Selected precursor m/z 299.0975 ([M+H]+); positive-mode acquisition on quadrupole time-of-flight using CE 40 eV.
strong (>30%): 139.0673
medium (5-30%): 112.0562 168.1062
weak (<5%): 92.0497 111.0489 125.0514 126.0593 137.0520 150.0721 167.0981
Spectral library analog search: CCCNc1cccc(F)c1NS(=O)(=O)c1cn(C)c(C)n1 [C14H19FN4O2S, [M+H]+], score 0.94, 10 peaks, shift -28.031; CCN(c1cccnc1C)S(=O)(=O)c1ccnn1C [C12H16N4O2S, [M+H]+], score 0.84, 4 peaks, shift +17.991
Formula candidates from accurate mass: C6H14F4N4O5 (+0.6 ppm), C12H15FN4O2S (+0.8 ppm), C17H12F2N2O (-5.2 ppm); 46 CHNOPSFCl formulas within 10 ppm
Top-ranked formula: C12H15FN4O2S
What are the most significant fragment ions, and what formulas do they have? 168.1062 C9H13FN2+, 139.0673 C7H8FN2+, 125.0514 C6H6FN2+, 112.0562 C6H7FN+
Elucidated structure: CCCNc1cccc(F)c1NS(=O)(=O)c1c[nH]cn1
